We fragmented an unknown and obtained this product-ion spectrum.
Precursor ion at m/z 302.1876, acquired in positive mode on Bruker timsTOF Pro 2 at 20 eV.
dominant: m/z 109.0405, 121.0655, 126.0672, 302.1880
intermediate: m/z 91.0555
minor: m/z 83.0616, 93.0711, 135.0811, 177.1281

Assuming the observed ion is [M+H]+, M is 302.1876 - 1.0073 = 301.1803 Da.
Of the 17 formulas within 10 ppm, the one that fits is C17H23N3O2 (+4.3 ppm, RDBE 8).
Subformula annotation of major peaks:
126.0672 C5H8N3O+, loss of C12H16O
121.0655 C8H9O+, loss of C9H15N3O
109.0405 C5H5N2O+, loss of C12H19NO
91.0555 C7H7+, loss of C10H17N3O2; benzyl/tropylium
Compound: COc1ccccc1CC(NC(=O)c1cnn(C)c1)C(C)C; Formula: C17H23N3O2
